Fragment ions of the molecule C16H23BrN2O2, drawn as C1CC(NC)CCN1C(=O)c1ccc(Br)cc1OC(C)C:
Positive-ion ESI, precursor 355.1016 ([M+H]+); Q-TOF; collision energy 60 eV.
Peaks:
big peaks: 142.9496 [C5H4Br+], 170.9443 [C6H4BrO+], 198.9393 [C7H4BrO2+] | mid-size peaks: 116.9336 | small peaks: 84.0817 [C5H10N+]
Ion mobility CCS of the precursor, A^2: 175.0
